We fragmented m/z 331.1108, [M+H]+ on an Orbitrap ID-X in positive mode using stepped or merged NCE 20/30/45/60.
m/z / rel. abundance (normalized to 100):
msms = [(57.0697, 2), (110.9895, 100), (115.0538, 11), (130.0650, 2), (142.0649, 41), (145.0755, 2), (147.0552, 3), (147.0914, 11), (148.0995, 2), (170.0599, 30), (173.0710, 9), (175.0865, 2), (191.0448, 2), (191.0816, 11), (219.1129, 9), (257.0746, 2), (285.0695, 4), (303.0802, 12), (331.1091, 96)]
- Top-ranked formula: C17H18N2O3S
- Structure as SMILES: CCOC(=O)Nc1ccc2c(c1)CCCN2C(=O)c1cccs1
